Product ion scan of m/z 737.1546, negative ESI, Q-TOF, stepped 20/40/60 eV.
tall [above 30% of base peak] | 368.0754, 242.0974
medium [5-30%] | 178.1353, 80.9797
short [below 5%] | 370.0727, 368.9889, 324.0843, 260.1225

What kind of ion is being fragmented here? [2M-H]-. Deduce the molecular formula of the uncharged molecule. C15H19N3O4S2. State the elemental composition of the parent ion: C30H37N6O8S4-. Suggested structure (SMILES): CC(C)Cn1ncc(NS(=O)(=O)c2cc(C(=O)O)cs2)c1C1CC1.
